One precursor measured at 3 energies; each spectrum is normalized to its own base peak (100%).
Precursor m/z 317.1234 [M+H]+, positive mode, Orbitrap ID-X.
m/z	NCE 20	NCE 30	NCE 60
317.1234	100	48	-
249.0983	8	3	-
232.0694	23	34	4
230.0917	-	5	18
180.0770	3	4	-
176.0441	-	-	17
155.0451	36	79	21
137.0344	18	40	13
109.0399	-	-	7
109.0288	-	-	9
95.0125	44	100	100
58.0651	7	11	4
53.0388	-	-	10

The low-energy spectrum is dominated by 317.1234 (C15H17N4O4+), the high-energy spectrum by 95.0125 (C5H3O2+).
FRAGMENTS	137.0344 C6H5N2O2+; 95.0125 C5H3O2+; 58.0651 C3H8N+
FORMULA	C15H16N4O4
SMILES	C(=O)(c1ccc(=O)n(C)n1)N1CCN(C(=O)c2ccco2)CC1
